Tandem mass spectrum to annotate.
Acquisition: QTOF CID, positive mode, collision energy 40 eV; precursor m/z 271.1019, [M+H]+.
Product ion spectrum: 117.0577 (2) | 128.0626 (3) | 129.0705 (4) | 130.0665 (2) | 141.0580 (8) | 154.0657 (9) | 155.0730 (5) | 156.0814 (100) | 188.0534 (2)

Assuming [M+H]+, what neutral mass results? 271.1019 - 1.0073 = 270.0946 Da.
Taking C14H14N4S from the 26 candidates at 10 ppm (+2.6 ppm error, RDBE 10).
Assign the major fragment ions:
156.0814 C11H10N+, loss of C3H5N3S
155.0730 C11H9N+, loss of C3H6N3S
154.0657 C11H8N+, loss of C3H7N3S
141.0580 C10H7N+, loss of C4H8N3S
Substructures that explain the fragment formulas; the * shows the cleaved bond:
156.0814 *Cc1cc(C)cc2cccnc12
155.0730 *Cc1cc(C)cc2cccnc12
154.0657 *Cc1cc(C)cc2cccnc12
141.0580 *c1cc(C)cc2cccnc12
The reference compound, Cc1cc(CSc2nncn2C)c2ncccc2c1, has the formula C14H14N4S.
